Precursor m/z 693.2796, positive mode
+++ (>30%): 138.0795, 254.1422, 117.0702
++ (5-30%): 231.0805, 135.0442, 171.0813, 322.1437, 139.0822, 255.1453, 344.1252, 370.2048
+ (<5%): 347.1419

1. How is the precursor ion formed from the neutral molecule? [2M+H]+
2. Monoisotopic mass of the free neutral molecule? 346.1351
3. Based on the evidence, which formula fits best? C18H22N2O3S
4. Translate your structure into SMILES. CCS(=O)(=O)Nc1ccc(NC2CCc3ccccc32)cc1OC
5. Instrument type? Bruker timsTOF Pro 2
6. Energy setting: stepped 20/40/60 eV
7. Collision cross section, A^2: 252.2
